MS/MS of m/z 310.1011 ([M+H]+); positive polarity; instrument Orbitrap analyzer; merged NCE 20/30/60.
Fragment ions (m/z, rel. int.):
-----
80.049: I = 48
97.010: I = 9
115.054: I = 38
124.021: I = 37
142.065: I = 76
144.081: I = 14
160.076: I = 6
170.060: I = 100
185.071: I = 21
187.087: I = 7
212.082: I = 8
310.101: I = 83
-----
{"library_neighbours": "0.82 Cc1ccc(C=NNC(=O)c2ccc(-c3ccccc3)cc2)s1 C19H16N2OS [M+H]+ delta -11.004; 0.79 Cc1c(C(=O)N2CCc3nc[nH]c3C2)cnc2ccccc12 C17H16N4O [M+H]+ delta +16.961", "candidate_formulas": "C17H15N3OS (+0.8 ppm), C13H18ClF2NO3 (-1.6 ppm), C14H13F2N3O3 (+4.3 ppm); 24 CHNOPSFCl formulas within 5 ppm", "formula": "C17H15N3OS", "groups": "amide; benzene ring; thiophene", "smiles": "Cc1ccsc1C=NNC(=O)c1ccc(-n2cccc2)cc1"}
